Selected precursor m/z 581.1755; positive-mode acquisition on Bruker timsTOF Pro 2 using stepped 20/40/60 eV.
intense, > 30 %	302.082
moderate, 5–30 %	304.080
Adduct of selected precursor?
[2M+Na]+
Neutral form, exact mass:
279.0929
Composition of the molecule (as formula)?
C14H17NO3S
